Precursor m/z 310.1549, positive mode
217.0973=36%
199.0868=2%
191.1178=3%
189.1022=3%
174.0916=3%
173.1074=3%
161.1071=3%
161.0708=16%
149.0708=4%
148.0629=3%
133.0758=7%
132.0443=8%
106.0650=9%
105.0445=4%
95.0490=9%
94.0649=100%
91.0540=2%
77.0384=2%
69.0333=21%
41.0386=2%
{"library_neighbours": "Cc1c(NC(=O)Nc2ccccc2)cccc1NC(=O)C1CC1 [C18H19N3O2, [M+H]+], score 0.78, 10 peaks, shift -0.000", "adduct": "[M+H]+", "candidate_formulas": "C10H20F5N3O2 (+0.2 ppm), C18H19N3O2 (-0.3 ppm), C9H21FN7O2P (-0.7 ppm), C15H23ClF3N (+1.7 ppm), C13H20ClN7 (+2.4 ppm); 14 CHNOPSFCl formulas within 5 ppm", "formula": "C18H19N3O2", "smiles": "Cc1ccc(NC(=O)Nc2ccccc2)cc1N1CCCC1=O", "instrument": "Orbitrap ID-X", "collision_energy": "NCE 60%"}
